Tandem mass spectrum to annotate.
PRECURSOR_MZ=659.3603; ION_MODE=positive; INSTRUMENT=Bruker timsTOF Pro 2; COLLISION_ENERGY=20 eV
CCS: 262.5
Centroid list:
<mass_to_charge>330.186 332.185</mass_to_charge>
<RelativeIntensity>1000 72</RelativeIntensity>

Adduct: [2M+H]+
Formula: C15H27N3O3S
Smiles: CCn1nc(C)c(S(=O)(=O)N(C)C2CCC(OC)CC2)c1C
Name: 1-ethyl-N-(4-methoxycyclohexyl)-N,3,5-trimethyl-1H-pyrazole-4-sulfonamide
